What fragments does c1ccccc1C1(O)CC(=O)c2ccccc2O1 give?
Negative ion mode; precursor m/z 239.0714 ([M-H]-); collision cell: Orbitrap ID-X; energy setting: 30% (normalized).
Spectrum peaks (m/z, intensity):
m/z (Th)	93.0340	117.0341	119.0498	133.0290	145.0291	239.0712
Relative	31	3	100	6	3	10
ann	C6H5O-	C8H5O-	C8H7O-	C8H5O2-	C9H5O2-	C15H11O3-
